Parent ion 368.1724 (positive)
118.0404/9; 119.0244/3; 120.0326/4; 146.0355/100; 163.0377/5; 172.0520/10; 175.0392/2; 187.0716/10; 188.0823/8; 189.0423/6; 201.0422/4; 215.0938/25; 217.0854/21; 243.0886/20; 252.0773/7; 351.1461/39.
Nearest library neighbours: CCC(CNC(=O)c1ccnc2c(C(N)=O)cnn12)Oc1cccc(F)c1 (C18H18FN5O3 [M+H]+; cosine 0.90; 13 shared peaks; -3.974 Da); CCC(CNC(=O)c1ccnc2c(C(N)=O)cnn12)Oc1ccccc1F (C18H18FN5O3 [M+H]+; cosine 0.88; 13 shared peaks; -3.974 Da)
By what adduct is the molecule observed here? [M+H]+
What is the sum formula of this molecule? C19H21N5O3
Molecular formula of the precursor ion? C19H22N5O3+
Which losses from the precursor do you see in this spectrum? H3N (ammonia) to 351.1461
Q: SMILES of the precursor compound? CCC(CNC(=O)c1ccnc2c(C(N)=O)cnn12)Oc1cccc(C)c1
Instrument: Bruker timsTOF Pro 2
Which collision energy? 40 eV
CCS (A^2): 186.2
